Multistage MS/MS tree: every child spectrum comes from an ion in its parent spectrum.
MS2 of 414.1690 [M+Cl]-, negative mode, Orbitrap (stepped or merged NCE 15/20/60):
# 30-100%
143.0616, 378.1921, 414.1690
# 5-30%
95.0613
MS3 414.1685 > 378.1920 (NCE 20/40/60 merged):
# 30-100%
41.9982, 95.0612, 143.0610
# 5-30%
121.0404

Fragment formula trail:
C21H25ClN5O2- -(ClH)-> C21H24N5O2-
1. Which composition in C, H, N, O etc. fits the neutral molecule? C21H25N5O2
2. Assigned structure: Cc1cc(CC(=O)NC2CC(Cn3ccnc3-c3ccccc3)CC2O)n[nH]1
